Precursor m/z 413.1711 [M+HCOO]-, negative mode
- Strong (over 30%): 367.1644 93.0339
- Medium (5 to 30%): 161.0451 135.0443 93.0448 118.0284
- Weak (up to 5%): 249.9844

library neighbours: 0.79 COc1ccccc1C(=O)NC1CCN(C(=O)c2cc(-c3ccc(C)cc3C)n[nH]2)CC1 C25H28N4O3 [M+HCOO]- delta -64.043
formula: C21H24N2O4
fragments: 367.1644 C21H23N2O4-, 135.0443 C8H7O2-, 118.0284 C7H4NO-, 93.0448 C5H5N2-, 93.0339 C6H5O-
neutral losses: CH2O2 (formic acid from the adduct) to 367.1644
groups: ester; methoxy; urea; benzene ring
smiles: COC(=O)c1ccc(CN(C)C(=O)NC2CC(C)Oc3ccccc32)cc1
instrument: Bruker timsTOF Pro 2
collision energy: 20/40/60 eV combined
ccs: 202.5
